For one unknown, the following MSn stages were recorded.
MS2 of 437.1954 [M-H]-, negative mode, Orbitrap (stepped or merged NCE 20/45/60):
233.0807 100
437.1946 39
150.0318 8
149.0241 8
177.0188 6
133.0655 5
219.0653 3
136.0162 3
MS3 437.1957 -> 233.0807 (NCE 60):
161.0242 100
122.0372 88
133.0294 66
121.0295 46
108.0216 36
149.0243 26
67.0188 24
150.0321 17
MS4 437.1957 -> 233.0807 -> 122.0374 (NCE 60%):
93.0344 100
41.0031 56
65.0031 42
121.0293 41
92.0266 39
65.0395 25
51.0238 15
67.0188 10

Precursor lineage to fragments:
C26H29O6- -(C13H16O2)-> C13H13O4- -(C6H7O2)-> C7H6O2-
1. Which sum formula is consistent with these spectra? C26H30O6
2. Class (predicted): Phenylpropanoids and polyketides > Isoflavonoids > O-methylated isoflavonoids
3. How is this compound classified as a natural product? Shikimates and Phenylpropanoids > Isoflavonoids > Isoflavanones
4. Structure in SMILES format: c1(C(C)(C)C=C)cc(C2COc3cc(O)c(CC=C(C)C)c(O)c3C2=O)c(OC)cc1O
5. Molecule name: Tomentosanol A
